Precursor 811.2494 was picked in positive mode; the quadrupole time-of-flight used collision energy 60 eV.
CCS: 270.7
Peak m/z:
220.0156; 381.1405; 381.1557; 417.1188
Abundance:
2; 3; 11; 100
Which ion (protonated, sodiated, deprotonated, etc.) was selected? [2M+Na]+
What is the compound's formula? C19H23ClN2O5
Title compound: 2-(2-chloro-6-methoxy-4-{2-methoxy-4-azatricyclo[4.2.1.0,3,7]nonane-4-carbonyl}phenoxy)acetamide
Write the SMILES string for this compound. O(C)c1cc(C(=O)N2CC3CC4CC3C2C4OC)cc(Cl)c1OCC(N)=O
